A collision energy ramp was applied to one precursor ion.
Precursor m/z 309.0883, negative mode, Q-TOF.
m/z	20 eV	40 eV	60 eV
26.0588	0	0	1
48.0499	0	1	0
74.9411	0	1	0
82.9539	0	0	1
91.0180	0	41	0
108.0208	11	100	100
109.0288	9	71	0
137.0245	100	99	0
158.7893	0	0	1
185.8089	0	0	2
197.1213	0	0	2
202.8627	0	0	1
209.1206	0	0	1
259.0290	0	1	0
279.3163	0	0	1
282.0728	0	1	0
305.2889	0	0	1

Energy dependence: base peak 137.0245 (C7H5O3-) at low CE -> 108.0208 (C6H4O2-) at high CE.
Question: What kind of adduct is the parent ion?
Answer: [M-H]-
Question: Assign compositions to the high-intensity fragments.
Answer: 137.0245 C7H5O3-, 109.0288 C6H5O2-, 108.0208 C6H4O2-, 91.0180 C6H3O-
Question: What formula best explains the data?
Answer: C17H14N2O4
Question: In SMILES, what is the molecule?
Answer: N#Cc1cccc(C(=O)NCCOc2ccc3c(c2)OCO3)c1
